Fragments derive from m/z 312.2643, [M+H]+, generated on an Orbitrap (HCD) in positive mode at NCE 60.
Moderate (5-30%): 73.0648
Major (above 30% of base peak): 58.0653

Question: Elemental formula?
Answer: C17H33N3O2
Question: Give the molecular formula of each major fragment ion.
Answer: 73.0648 C4H9O+; 58.0653 C3H8N+
Question: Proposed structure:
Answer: CC1CN(C(=O)NC2CC(C)(C)NC(C)(C)C2)CC(C)(C)O1
